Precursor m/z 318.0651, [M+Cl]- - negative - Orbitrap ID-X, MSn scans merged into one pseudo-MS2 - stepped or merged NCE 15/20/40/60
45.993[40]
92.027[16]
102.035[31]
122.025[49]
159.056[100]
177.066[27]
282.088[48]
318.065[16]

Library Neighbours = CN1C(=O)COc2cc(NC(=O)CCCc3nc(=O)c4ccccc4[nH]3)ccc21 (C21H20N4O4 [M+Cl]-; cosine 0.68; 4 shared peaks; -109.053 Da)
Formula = C15H13N3O3
Smiles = CN1C(=O)c2ccccc2NC1c1ccc([N+](=O)[O-])cc1
